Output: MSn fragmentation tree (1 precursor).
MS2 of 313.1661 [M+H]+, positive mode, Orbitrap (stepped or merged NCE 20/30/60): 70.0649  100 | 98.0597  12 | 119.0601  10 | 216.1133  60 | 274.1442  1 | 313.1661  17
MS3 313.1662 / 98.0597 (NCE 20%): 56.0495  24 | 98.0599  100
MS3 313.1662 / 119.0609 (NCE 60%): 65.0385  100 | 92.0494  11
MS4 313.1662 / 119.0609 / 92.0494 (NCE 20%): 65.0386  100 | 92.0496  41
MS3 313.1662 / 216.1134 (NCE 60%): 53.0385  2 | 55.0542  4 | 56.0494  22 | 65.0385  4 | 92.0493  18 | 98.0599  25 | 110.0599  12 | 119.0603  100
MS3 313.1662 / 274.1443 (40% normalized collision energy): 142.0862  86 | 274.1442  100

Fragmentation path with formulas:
C17H21N4O2+, minus C12H13N3O gives C5H8NO+
C17H21N4O2+, minus C10H14N2O2 gives C7H7N2+, minus CHN gives C6H6N+
C17H21N4O2+, minus C5H7NO gives C12H14N3O+
C17H21N4O2+, minus C3H3 gives C14H18N4O2+
- Elemental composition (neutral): C17H20N4O2
- Annotated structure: c1(-c2nc(=O)cc(CC)[nH]2)cccc(NC(=O)C2CCCN2)c1
